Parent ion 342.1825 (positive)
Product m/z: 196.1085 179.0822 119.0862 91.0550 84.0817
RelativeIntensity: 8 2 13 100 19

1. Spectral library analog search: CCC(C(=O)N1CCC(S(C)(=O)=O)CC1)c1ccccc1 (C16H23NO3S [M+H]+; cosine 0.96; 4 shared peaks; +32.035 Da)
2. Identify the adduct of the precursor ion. [M+H]+
3. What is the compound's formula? C19H23N3O3
4. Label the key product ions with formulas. 119.0862 C9H11+; 91.0550 C7H7+; 84.0817 C5H10N+
5. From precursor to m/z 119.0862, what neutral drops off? C10H13N3O3
6. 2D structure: CCC(C(=O)N1CCC(NC(=O)c2ccon2)CC1)c1ccccc1
7. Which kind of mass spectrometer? Bruker timsTOF Pro 2
8. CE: 40 eV
9. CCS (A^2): 185.5
